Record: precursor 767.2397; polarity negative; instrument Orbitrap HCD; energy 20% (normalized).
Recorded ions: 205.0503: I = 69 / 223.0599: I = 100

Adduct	[M-H]-
Formula	C35H44O19
Smiles	COc1cc(C=CC(=O)OCC2OC(OC3(CO)OC(CO)C(O)C3OC(=O)C=Cc3cc(OC)c(OC)c(OC)c3)C(O)C(O)C2O)cc(OC)c1O
Name	Tenuifoliside C
Main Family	Polygalaceae
